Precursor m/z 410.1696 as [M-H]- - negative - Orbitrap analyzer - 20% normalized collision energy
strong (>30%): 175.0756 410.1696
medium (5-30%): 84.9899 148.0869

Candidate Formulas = C20H24F3N3O3 (-0.2 ppm), C15H30FN5O3S2 (-1.3 ppm), C16H28F6NO2P (+1.7 ppm), C16H34N3O3PS2 (-2.5 ppm); 56 CHNOPSFCl formulas within 5 ppm
Formula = C20H24F3N3O3
Rdbe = 9
Name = 3-(1,5-dimethyl-1H-pyrazol-4-yl)-N-{4-[3-(trifluoromethoxy)phenyl]oxan-4-yl}propanamide
Smiles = Cc1c(CCC(=O)NC2(c3cccc(OC(F)(F)F)c3)CCOCC2)cnn1C
